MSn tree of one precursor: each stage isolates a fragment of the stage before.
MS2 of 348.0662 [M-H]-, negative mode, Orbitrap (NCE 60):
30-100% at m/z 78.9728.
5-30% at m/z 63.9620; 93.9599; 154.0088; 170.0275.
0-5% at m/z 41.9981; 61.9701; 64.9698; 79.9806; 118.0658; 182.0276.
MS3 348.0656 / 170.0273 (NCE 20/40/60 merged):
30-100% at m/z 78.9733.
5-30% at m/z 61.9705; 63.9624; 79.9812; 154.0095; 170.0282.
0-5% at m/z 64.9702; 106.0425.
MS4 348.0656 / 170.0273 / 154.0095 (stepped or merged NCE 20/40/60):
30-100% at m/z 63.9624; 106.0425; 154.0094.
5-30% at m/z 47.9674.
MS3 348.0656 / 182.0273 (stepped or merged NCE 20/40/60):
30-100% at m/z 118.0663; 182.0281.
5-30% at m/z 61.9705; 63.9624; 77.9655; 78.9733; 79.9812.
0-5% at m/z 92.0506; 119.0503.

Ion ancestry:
C15H14N3O5S-, minus C8H6N2O3 gives C7H8NO2S-, minus H2N gives C7H6O2S-
C15H14N3O5S-, minus C7H6N2O3 gives C8H8NO2S-
1. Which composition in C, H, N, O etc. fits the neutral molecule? C15H15N3O5S
2. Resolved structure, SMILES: C(Cc1ccc(S(N)(=O)=O)cc1)NC(=O)c1ccnc(C(=O)O)c1
